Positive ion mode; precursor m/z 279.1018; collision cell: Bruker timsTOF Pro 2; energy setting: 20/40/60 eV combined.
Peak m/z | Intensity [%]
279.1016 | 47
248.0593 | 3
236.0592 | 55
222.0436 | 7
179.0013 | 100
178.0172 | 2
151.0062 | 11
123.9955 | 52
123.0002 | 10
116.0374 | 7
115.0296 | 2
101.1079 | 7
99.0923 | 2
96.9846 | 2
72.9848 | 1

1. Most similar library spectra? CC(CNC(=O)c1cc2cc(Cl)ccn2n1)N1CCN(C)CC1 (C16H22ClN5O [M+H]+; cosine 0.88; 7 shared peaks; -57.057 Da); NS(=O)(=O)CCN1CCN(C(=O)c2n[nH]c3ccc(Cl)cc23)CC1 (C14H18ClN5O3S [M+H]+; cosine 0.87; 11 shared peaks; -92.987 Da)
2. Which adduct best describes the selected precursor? [M+H]+
3. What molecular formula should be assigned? C13H15ClN4O
4. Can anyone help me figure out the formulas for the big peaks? 236.0592 C11H11ClN3O+, 222.0436 C10H9ClN3O+, 179.0013 C8H4ClN2O+, 151.0062 C7H4ClN2+, 101.1079 C5H13N2+
5. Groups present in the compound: amide, tertiary amine, benzene ring, piperazine, pyrazole, aryl chloride
6. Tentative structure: CN1CCN(C(=O)c2n[nH]c3ccc(Cl)cc23)CC1
